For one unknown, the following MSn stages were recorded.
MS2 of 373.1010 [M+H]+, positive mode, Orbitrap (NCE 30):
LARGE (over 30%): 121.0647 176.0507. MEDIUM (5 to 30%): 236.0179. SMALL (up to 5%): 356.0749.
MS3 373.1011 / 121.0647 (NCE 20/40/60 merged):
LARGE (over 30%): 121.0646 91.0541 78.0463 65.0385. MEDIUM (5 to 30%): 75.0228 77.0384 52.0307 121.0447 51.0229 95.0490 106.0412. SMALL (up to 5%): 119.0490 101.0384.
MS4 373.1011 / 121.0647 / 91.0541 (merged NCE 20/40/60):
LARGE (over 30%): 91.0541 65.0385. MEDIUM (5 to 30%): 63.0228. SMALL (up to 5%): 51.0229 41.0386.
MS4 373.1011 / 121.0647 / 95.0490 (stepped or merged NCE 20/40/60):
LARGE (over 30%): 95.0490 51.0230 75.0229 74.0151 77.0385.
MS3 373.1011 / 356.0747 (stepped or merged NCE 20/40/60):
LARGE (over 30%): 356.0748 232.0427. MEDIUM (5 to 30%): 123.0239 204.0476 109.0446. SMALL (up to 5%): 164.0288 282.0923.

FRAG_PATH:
C19H18FN2O3S+, minus C11H9FN2O2S gives C8H9O+, minus CH2O gives C7H7+
C19H18FN2O3S+, minus C11H9FN2O2S gives C8H9O+, minus C2H2 gives C6H7O+
C19H18FN2O3S+, minus H3N gives C19H15FNO3S+
formula	C19H17FN2O3S
smiles	COc1cccc(CNC(=O)CSc2ncc(-c3ccc(F)cc3)o2)c1
